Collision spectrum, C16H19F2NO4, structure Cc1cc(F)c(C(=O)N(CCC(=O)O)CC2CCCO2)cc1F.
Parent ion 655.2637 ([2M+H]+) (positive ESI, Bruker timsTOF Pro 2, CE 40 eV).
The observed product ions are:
268.115 0.109 <C14H16F2NO2+>; 310.125 0.145 <C16H18F2NO3+>; 328.136 1.000 <C16H20F2NO4+>
